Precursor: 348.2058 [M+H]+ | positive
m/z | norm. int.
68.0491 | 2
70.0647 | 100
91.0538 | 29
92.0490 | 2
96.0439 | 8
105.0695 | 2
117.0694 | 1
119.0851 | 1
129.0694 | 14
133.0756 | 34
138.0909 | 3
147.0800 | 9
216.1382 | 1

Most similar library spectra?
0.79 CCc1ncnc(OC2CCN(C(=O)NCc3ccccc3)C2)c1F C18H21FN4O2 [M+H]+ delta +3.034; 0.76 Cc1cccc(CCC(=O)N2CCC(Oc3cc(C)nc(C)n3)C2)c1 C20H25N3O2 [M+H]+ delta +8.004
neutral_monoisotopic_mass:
347.1998
State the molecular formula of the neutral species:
C22H25N3O
Substructures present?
amide; benzene ring; pyrrolidine; imidazole
Inferred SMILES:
Cc1nc2ccccc2n1C1CCN(C(=O)CCCc2ccccc2)C1
Instrument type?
Orbitrap ID-X
Collision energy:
NCE 60
